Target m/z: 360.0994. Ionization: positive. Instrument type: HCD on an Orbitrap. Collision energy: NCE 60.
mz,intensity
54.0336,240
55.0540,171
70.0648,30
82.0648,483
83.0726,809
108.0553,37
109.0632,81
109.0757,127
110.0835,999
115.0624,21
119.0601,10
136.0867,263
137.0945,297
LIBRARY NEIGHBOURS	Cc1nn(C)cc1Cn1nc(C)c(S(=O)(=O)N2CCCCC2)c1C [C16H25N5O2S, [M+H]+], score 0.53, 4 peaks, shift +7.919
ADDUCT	[M+H]+
CANDIDATE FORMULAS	C9H16ClF2N7O4 (+0.2 ppm), C10H20ClFN5O4P (-1.2 ppm), C15H16F3N3O2S (+1.6 ppm), C12H20ClF6NS (+3.4 ppm), C18H15F2N3OS (+4.8 ppm); 54 CHNOPSFCl formulas within 5 ppm
FORMULA	C15H16F3N3O2S
FRAGMENTS	137.0945 C7H11N3+, 136.0867 C7H10N3+, 110.0835 C6H10N2+, 109.0757 C6H9N2+, 109.0632 C5H7N3+, 108.0553 C5H6N3+, 55.0540 C4H7+
GROUPS	sulfonamide, benzene ring, pyrazole, trifluoromethyl
SMILES	O=S(=O)(Nc1cnn2c1CCCC2)c1ccc(CC(F)(F)F)cc1
